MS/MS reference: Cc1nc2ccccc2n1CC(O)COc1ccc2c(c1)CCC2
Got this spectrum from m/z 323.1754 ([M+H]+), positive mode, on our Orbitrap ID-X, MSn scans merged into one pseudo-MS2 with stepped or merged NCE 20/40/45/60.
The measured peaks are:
[323.1752] 1000
[146.0837] 353
[133.0759] 265
[131.0603] 243
[132.0681] 189
[65.0385] 158
[92.0494] 107
[104.0494] 86
[145.0759] 85
[175.0866] 70
[173.1075] 69
[77.0385] 53
